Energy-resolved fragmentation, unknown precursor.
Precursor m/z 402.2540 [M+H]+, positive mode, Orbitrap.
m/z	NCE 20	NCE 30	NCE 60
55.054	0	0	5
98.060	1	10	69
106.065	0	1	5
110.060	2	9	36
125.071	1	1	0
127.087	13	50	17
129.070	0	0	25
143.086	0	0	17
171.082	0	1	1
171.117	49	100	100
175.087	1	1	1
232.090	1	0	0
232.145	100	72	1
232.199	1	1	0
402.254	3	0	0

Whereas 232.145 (C13H18N3O+) is the most intense fragment under gentle conditions, 171.117 (C13H15+) prevails under harsh ones.
1. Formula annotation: C26H31N3O
2. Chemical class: Imidazolidines
3. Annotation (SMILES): C12CCCc3cccc(c31)C(N1CCC3(CC1)C(=O)NCN3c1ccccc1)CC2
